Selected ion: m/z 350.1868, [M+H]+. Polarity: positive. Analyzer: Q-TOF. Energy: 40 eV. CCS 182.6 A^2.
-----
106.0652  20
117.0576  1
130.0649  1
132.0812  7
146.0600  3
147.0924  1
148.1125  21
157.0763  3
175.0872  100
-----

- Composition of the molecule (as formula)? C21H23N3O2
- Total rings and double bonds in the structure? 12
- What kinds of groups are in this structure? amide, lactam, aniline nitrogen, benzene ring
- Resolved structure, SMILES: CC1CCc2ccccc2N1C(=O)CNc1ccc2c(c1)C(=O)NCC2
